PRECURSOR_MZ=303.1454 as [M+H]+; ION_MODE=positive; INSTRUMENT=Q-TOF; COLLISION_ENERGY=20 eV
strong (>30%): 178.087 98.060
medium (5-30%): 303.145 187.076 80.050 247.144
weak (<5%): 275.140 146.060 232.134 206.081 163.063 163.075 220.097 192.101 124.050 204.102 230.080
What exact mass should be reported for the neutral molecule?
302.1379
Top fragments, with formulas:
178.087 C10H12NO2+; 146.060 C9H8NO+
Mass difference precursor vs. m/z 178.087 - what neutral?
C5H7N3O
What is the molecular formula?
C15H18N4O3
2D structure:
CCn1cc(C(=O)N2CCc3cc(O)c(OC)cc3C2)nn1
